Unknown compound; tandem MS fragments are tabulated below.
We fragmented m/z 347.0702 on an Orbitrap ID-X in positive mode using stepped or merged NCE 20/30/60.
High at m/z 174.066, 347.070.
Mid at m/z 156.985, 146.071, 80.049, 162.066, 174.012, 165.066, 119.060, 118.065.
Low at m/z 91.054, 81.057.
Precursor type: [M+H]+
State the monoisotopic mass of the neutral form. 346.0633
Write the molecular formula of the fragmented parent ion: C16H13ClFN4O2+
Write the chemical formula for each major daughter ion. 174.066 C9H8N3O+, 156.985 C7H3ClFO+, 146.071 C8H8N3+
The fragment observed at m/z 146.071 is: C8H8N3+
Loss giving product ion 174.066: C7H5ClFNO
Anyone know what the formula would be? C16H12ClFN4O2
From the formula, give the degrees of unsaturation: 12
Substructure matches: amide, benzene ring, pyrazole, pyrimidine, aryl fluoride, aryl chloride
Give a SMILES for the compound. O=C(c1cc(F)ccc1Cl)N1CCc2nc3cc[nH]n3c(=O)c2C1
